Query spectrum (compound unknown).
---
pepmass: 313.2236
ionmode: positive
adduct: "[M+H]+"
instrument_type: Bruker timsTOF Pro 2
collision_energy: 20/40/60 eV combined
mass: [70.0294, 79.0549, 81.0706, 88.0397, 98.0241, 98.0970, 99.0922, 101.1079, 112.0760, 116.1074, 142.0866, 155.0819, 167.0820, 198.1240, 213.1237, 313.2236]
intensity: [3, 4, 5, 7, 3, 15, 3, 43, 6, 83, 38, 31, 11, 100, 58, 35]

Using [M+H]+, the arithmetic 313.2236 - 1.0073 gives 312.2163 Da for M.
Q: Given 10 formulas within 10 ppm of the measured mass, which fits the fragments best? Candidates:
C15H28N4O3 +0.6 ppm, 100%
C10H29ClN8O +3.3 ppm, 79%
C9H29N8O2P +3.9 ppm, 51%
C13H27F3N4O +8.4 ppm, 59%
C11H24N10O +9.2 ppm, 64%
Note: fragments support C15H28N4O3 best. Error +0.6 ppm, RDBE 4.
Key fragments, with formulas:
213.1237 C10H17N2O3+, loss of C5H12N2
198.1240 C9H16N3O2+, loss of C6H13NO
155.0819 C7H11N2O2+, loss of C8H18N2O
142.0866 C7H12NO2+, loss of C8H17N3O
116.1074 C6H14NO+, loss of C9H15N3O2
101.1079 C5H13N2+, loss of C10H16N2O3
98.0970 C6H12N+, loss of C9H17N3O3
Putative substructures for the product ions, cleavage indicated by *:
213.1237 *C(=O)CCNC(=O)N1CCCC(CO)C1
198.1240 *C(=O)NCCC(=O)N1CCN(C)CC1
155.0819 *NC(=O)N1CCCC(CO)C1
142.0866 *C(=O)N1CCCC(CO)C1
We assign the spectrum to 3-(hydroxymethyl)-N-[3-(4-methylpiperazin-1-yl)-3-oxopropyl]piperidine-1-carboxamide, formula C15H28N4O3, SMILES CN1CCN(C(=O)CCNC(=O)N2CCCC(CO)C2)CC1.
